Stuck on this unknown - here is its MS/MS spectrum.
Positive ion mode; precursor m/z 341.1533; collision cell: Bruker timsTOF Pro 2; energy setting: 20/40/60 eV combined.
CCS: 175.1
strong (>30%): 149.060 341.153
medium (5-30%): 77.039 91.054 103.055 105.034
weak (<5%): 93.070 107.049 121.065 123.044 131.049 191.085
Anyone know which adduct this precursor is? [M+H]+
For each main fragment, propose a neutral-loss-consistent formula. 149.060 C9H9O2+, 105.034 C7H5O+, 77.039 C6H5+
Composition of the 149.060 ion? C9H9O2+
Loss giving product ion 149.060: C7H16N2O2S
Predicted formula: C16H24N2O4S
Can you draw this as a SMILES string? C1CCC(CNS(C)(=O)=O)CN1Cc1cccc2c1OCCO2
Compound: N-({1-[(2,3-dihydro-1,4-benzodioxin-5-yl)methyl]piperidin-3-yl}methyl)methanesulfonamide
